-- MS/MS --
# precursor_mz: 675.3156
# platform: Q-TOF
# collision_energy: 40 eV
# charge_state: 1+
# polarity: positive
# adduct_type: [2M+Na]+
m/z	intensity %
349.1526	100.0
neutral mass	326.1630
formula	C19H22N2O3
precursor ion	C38H44N4NaO6+
